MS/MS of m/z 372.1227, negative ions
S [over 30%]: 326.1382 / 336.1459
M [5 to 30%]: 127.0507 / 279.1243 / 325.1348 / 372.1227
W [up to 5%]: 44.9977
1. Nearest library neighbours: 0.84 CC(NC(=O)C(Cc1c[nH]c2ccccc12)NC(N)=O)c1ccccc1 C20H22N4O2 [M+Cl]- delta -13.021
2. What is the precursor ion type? [M+Cl]-
3. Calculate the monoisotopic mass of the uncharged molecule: 337.1539
4. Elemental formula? C18H19N5O2
5. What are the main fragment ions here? 336.1459 C18H18N5O2-; 279.1243 C16H15N4O-; 127.0507 C5H7N2O2-
6. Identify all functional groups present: amide; urea; benzene ring; pyrazole
7. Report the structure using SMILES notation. CNC(=O)NCCC(=O)Nc1ccc(-n2ncc3ccccc32)cc1
8. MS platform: Orbitrap ID-X
9. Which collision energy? 15% (normalized)
